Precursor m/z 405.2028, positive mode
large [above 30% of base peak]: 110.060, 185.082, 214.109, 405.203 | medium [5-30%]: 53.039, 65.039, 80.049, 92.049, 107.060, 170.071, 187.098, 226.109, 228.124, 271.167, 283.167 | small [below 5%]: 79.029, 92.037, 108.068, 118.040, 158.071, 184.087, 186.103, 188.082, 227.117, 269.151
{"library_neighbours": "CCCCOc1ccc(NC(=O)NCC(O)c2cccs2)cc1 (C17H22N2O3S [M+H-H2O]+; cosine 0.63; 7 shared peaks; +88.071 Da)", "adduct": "[M+H]+", "candidate_formulas": "C22H24N6O2 (-1.4 ppm), C15H29F4N4O2P (-2.2 ppm), C16H29ClF4N4O (-2.7 ppm); 61 CHNOPSFCl formulas within 5 ppm", "formula": "C22H24N6O2", "precursor_ion": "C22H25N6O2+", "fragments": "271.167 C14H19N6+, 228.124 C12H14N5+, 214.109 C11H12N5+, 185.082 C10H9N4+, 110.060 C6H8NO+", "groups": "amide, benzene ring, pyridine, piperazine", "smiles": "c1cc(Nc2cc(C)ccn2)nnc1N1CCN(C(=O)COc2ccccc2)CC1", "instrument": "Orbitrap ID-X, MSn scans merged into one pseudo-MS2", "collision_energy": "NCE 20/40/45/60 merged"}
